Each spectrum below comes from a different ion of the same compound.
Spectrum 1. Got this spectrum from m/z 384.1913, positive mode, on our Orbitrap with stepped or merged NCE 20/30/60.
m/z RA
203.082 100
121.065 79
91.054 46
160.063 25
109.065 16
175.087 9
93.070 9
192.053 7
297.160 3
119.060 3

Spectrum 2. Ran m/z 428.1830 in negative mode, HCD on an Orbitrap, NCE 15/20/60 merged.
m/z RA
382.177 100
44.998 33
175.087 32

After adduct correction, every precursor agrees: 383.1840 from 384.1913 as [M+H]+; 383.1848 from 428.1830 as [M+HCOO]-.
{"formula": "C21H25N3O4", "fragments": "from the [M+HCOO]- precursor, 382.177 C21H24N3O4-, 175.087 C10H11N2O-", "smiles": "OCCN(Cc1ccccc1OC)C(=O)c1ccc2c(c1)NC(=O)C(C)N2C"}
